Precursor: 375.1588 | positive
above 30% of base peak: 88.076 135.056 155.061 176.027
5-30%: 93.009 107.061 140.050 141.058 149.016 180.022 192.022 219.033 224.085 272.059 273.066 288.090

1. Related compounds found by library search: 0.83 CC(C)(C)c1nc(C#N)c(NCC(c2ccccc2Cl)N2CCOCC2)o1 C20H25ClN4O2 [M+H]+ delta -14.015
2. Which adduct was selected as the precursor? [M+H]+
3. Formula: C19H23ClN4O2
4. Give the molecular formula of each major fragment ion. 176.027 C10H7ClN+, 135.056 C7H7N2O+, 88.076 C4H10NO+
5. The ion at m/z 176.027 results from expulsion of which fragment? C9H17N3O2
6. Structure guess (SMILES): CC(C)c1nc(C#N)c(NCC(c2ccccc2Cl)N2CCOCC2)o1
7. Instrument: Bruker timsTOF Pro 2
8. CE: 40 eV
9. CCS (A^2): 188.4
